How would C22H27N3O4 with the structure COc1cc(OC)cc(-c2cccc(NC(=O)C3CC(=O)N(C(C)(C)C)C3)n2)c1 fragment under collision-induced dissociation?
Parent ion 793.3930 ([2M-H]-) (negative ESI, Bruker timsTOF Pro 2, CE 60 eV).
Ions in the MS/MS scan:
≤ 5 % | 154.087 [C8H12NO2-]
5–30 % | 229.098 [C13H13N2O2-]
> 30 % | 396.194 [C22H26N3O4-]
